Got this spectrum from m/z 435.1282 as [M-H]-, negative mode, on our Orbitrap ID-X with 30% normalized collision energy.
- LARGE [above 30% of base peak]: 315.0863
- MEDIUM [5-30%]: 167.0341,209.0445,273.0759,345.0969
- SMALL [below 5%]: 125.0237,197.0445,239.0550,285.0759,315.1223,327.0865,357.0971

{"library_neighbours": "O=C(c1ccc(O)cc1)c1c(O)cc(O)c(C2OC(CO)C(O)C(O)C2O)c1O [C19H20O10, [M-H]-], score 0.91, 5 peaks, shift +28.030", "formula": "C21H24O10", "fragments": "345.0969 C18H17O7-; 315.0863 C17H15O6-; 273.0759 C15H13O5-; 209.0445 C10H9O5-; 167.0341 C8H7O4-", "np_class": "Shikimates and Phenylpropanoids / Flavonoids", "name": "Nothofagin", "smiles": "O=C(CCc1ccc(O)cc1)c1c(O)cc(O)c(C2OC(CO)C(O)C(O)C2O)c1O", "reported_from": "Aspalathus linearis"}
